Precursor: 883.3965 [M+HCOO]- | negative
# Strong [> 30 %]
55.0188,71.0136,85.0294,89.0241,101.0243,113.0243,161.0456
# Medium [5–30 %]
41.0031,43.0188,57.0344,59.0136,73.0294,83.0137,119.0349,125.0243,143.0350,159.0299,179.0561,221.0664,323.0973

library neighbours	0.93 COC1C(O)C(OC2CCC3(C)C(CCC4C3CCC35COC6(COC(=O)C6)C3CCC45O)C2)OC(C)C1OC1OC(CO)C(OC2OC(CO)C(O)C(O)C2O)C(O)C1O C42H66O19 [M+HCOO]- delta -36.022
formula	C42H62O17
instrument	Orbitrap ID-X, MSn scans merged into one pseudo-MS2
collision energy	stepped or merged NCE 20/30/40/60
